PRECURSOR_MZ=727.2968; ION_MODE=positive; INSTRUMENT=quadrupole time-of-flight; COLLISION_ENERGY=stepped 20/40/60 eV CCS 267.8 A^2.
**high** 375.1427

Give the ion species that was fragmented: [2M+Na]+
Neutral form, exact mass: 352.1535
Neutral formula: C19H20N4O3
Q: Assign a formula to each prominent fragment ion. 375.1427 C19H20N4NaO3+
